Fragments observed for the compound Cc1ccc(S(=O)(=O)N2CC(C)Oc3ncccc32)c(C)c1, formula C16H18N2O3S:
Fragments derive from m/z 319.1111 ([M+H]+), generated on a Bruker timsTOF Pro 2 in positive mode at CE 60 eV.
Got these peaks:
big peaks (>30%):
95.0368 [C5H5NO+]
mid-size peaks (5-30%):
67.0416 [C4H5N+],80.0493 [C5H6N+],94.0289 [C5H4NO+],108.0446 [C6H6NO+],109.0524 [C6H7NO+],121.0400 [C6H5N2O+],149.0717 [C8H9N2O+]
small peaks (<5%):
81.0447 [C4H5N2+],93.0449 [C5H5N2+],104.0494 [C7H6N+],110.0511,120.0447 [C7H6NO+],122.0603 [C7H8NO+],133.0760 [C8H9N2+]
Collision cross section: 170.2
